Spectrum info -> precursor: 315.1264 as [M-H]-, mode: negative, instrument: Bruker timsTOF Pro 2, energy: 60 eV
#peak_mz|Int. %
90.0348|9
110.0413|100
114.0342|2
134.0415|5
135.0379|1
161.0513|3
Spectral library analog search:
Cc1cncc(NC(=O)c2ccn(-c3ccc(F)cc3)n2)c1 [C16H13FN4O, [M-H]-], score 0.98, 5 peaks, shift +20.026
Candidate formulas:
C16H17FN4O2 (+0.4 ppm), C10H23Cl2FN6 (-2.7 ppm), C17H26Cl2O (-7.6 ppm); 45 CHNOPSFCl formulas within 10 ppm
What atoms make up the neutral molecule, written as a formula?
C16H17FN4O2
Exercise: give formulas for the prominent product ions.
134.0415 C8H5FN-, 110.0413 C6H5FN-
Which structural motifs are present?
amide; lactam; benzene ring; imidazole; aryl fluoride
Canonical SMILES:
CC1NC(=O)CCC1NC(=O)c1cc(F)ccc1-n1ccnc1
